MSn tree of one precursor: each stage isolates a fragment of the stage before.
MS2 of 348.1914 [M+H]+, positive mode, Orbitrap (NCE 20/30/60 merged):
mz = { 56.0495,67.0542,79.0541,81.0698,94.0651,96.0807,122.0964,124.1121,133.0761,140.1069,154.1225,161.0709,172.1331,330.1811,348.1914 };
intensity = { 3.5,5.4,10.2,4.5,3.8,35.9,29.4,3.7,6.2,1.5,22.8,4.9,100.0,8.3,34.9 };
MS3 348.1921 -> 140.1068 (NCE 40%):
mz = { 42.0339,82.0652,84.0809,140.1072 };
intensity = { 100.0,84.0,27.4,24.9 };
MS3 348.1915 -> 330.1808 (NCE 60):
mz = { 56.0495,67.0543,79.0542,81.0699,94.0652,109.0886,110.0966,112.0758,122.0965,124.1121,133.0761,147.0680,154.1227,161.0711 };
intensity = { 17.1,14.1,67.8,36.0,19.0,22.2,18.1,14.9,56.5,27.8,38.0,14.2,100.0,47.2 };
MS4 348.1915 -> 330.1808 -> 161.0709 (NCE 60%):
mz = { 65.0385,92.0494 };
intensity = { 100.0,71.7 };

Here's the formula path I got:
C18H26N3O4+ -(C10H12N2O3)-> C8H14NO+
C18H26N3O4+ -(H2O)-> C18H24N3O3+ -(C9H15NO2)-> C9H9N2O+
Determine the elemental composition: C18H25N3O4
Compound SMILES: COCC1(O)CCN(C(C)C(=O)N2CC(=O)Nc3ccccc32)CC1
